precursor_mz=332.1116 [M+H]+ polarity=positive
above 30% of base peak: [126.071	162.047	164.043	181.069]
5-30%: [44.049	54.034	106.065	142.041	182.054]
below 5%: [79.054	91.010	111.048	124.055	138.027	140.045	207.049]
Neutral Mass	331.1056
Formula	C13H13F4N5O
Fragments	181.069 C5H8F3N4+; 164.043 C5H5F3N3+; 126.071 C7H9FN+; 106.065 C7H8N+; 54.034 C3H4N+; 44.049 C2H6N+
Rdbe	8
Groups	urea; benzene ring; trifluoromethyl; aryl fluoride
Smiles	Cc1cccc(NC(=O)NC(C)c2nc(C(F)(F)F)n[nH]2)c1F
Instrument	Orbitrap ID-X
Collision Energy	NCE 15/20/60 merged
